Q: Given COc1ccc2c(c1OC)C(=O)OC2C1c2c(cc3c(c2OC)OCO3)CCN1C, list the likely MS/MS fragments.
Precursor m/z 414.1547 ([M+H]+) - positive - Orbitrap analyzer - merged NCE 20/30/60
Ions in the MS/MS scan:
44.0495:3 "C2H6N+"; 179.0706:8 "C10H11O3+"; 205.0739:21 "C11H11NO3+"; 206.0816:6 "C11H12NO3+"
220.0973:100 "C12H14NO3+"; 280.0743:3; 353.1025:8 "C20H17O6+"; 414.1552:13 "C22H24NO7+"
